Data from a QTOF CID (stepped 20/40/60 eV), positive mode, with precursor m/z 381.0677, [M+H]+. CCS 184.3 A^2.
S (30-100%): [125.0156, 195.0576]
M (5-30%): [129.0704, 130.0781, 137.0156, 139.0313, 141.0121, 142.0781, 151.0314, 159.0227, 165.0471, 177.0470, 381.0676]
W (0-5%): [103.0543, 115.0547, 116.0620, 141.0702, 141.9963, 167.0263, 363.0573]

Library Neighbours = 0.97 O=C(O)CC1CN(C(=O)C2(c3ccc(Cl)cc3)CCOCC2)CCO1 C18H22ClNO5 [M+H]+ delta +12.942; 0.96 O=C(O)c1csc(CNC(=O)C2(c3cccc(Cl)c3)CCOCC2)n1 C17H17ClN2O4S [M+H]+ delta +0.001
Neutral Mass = 380.0598
Candidate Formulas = C17H15Cl2FN4O (-0.7 ppm), C17H17ClN2O4S (+1.8 ppm), C13H15F3N4O2S2 (+4.1 ppm), C14H19Cl2FN4OS (-9.6 ppm); 190 CHNOPSFCl formulas within 10 ppm
Formula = C17H17ClN2O4S
Fragments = 195.0576 C11H12ClO+; 165.0471 C10H10Cl+; 125.0156 C7H6Cl+
Diagnostic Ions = 125.0156 = chlorobenzyl
Smiles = O=C(O)c1csc(CNC(=O)C2(c3ccc(Cl)cc3)CCOCC2)n1
